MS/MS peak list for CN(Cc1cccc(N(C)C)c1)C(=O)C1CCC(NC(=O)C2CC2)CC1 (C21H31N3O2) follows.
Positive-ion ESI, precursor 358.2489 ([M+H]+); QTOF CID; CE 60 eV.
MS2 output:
intense: 91.0543, 134.0968. moderate: 77.0384, 93.0698, 94.0652, 118.0653, 119.0731, 133.0885.
Collision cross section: 184.5
